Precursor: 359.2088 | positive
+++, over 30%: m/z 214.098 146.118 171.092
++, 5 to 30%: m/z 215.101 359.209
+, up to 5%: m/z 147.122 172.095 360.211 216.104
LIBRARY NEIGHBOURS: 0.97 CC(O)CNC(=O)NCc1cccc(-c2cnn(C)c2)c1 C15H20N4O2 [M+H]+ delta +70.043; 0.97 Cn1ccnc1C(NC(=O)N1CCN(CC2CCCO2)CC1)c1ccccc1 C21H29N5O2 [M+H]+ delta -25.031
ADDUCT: [M+H]+
CANDIDATE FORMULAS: C19H26N4O3 (+2.9 ppm), C10H31N8O2PS (-3.6 ppm), C17H23FN8 (-4.0 ppm), C15H32ClFN2O4 (-5.4 ppm); 44 CHNOPSFCl formulas within 10 ppm
FORMULA: C19H26N4O3
PRECURSOR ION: C19H27N4O3+
SMILES: Cc1ccn(-c2ccccc2CNC(=O)N2CCOC(COCC)C2)n1
INSTRUMENT: Bruker timsTOF Pro 2
COLLISION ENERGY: 20 eV
CCS: 187.4
